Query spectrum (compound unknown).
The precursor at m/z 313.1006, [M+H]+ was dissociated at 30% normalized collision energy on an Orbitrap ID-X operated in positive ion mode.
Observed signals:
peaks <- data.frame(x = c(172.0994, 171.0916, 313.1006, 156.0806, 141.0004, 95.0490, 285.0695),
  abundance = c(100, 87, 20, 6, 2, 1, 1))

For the [M+H]+ case the neutral comes to 313.1006 - 1.0073 = 312.0933 Da.
Mass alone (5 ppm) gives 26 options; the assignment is C17H16N2O2S, error +0.2 ppm, RDBE 11.
Fragment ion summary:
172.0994 C11H12N2+, loss of C6H5O2S
171.0916 C11H11N2+, loss of C6H6O2S
156.0806 C11H10N+, loss of C6H7NO2S
Verdict: c12cccc(N)c1c1c(n2S(=O)(=O)c2ccccc2)CCC1 (formula C17H16N2O2S).
